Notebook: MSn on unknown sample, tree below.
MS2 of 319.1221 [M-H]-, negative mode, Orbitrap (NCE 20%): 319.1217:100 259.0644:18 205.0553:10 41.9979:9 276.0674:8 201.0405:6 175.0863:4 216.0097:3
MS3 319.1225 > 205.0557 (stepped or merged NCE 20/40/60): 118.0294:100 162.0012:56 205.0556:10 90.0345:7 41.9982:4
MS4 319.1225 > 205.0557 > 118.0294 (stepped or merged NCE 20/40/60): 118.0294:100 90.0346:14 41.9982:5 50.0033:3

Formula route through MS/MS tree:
C15H19N4O2S- -(C6H10O2)-> C9H9N4S-
FORMULA	C15H20N4O2S
SMILES	CCCSc1n[nH]c(=O)nc1Nc1ccccc1OC(C)C
